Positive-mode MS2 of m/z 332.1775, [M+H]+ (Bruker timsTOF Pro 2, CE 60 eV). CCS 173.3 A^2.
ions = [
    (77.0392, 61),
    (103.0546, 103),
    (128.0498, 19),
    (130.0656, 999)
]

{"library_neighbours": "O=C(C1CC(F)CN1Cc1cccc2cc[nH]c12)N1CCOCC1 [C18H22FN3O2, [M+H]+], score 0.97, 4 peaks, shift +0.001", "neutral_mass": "331.1696", "candidate_formulas": "C18H22FN3O2 (+1.9 ppm), C16H27FNO3P (-3.1 ppm), C13H20F3N7 (-9.1 ppm), C8H26ClN9OS (+9.9 ppm); 37 CHNOPSFCl formulas within 10 ppm", "formula": "C18H22FN3O2", "precursor_ion": "C18H23FN3O2+", "fragments": "130.0656 C9H8N+", "smiles": "O=C(C1CC(F)CN1Cc1cccc2[nH]ccc12)N1CCOCC1"}
